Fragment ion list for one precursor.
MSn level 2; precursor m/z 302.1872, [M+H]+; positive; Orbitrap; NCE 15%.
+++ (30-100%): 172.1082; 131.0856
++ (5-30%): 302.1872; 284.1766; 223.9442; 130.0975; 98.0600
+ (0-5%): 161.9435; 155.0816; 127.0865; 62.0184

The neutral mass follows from [M+H]+ as 302.1872 - 1.0073 = 301.1799 Da.
With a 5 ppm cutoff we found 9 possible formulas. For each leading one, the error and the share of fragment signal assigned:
C10H23N9S +0.7 ppm, 73%
C14H24FN3O3 -0.8 ppm, 66%
C8H25FN7O2P +2.6 ppm, 25%
C17H23N3O2 +3.0 ppm, 85%
C10H23N9S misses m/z 98.0600; C17H23N3O2 gets it as C5H8NO+.
Looks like C17H23N3O2 is the answer: fragments fit, +3.0 ppm, RDBE 8.
Peak-by-peak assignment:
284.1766 C17H22N3O+, loss of water (H2O)
172.1082 C7H14N3O2+, loss of C10H10
155.0816 C7H11N2O2+, loss of C10H13N
131.0856 C10H11+, loss of C7H13N3O2
130.0975 C5H12N3O+, loss of C12H12O
127.0865 C6H11N2O+, loss of C11H13NO
98.0600 C5H8NO+, loss of C12H16N2O
Substructure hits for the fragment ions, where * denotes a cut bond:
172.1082 *NC(=O)CN1CCNC(=O)CC1
155.0816 *C(=O)CN1CCNC(=O)CC1
131.0856 *C1CCCc2ccccc21
127.0865 *CN1CCNC(=O)CC1
Correct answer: O=C1CCN(CC(=O)NC2CCCc3ccccc32)CCN1 with formula C17H23N3O2
Isomers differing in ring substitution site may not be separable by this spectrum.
